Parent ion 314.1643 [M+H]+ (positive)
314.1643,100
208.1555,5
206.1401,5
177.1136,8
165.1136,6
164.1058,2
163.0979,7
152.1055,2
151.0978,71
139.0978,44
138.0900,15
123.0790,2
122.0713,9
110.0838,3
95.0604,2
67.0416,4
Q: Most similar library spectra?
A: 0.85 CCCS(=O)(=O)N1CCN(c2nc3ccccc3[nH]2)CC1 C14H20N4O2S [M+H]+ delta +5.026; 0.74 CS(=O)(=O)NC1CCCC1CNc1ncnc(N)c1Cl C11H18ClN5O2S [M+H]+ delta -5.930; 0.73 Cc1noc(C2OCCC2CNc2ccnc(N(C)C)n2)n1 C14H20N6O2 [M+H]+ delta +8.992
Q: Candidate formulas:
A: C13H23N5O2S (-0.7 ppm), C10H21F2N5O4 (+2.8 ppm), C21H19N3 (-2.8 ppm); 14 CHNOPSFCl formulas within 5 ppm
Q: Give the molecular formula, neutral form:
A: C13H23N5O2S
Q: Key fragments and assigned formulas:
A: 177.1136 C9H13N4+, 151.0978 C7H11N4+, 139.0978 C6H11N4+, 138.0900 C6H10N4+, 122.0713 C6H8N3+
Q: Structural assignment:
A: CCCS(=O)(=O)N1CCN(c2cc(N(C)C)cnn2)CC1
Q: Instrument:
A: Orbitrap ID-X
Q: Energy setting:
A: merged NCE 20/45/60
